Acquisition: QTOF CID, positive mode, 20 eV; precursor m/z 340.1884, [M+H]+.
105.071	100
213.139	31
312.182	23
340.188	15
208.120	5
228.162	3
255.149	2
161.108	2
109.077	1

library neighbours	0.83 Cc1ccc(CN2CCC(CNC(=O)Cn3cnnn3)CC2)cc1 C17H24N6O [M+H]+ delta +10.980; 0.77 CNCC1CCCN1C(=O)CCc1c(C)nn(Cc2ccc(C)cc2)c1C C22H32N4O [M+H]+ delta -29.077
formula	C17H21N7O
fragments	213.139 C14H17N2+; 105.071 C8H9+
rdbe	11
groups	amide, benzene ring, pyrazole
smiles	c1(NC(=O)CCc2c(C)nn(Cc3ccc(C)cc3)c2C)nnn[nH]1
